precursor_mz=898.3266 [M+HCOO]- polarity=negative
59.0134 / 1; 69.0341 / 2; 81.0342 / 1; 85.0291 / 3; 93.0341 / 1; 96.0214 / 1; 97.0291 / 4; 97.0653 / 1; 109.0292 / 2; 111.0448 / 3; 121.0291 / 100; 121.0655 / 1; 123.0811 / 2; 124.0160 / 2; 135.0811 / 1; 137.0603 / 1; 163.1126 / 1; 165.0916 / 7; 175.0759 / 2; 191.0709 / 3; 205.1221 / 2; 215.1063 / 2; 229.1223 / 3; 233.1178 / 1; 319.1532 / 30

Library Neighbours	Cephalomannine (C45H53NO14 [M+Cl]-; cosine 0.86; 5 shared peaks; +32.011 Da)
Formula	C47H51NO14
Fragments	319.1532 C18H23O5-, 165.0916 C10H13O2-, 121.0291 C7H5O2-, 111.0448 C6H7O2-, 97.0291 C5H5O2-
Instrument	Orbitrap ID-X
Collision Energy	NCE 60
